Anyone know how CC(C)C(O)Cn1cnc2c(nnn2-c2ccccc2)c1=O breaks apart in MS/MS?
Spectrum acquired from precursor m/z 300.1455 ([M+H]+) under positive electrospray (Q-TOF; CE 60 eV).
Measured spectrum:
77.039:414 89.039:657 104.050:386 114.035:997 116.050:802 129.044:40 131.061:577 132.045:40 141.046:999 143.061:348 153.046:88 167.048:62 168.056:236 169.041:48 170.072:41
CCS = 171.5
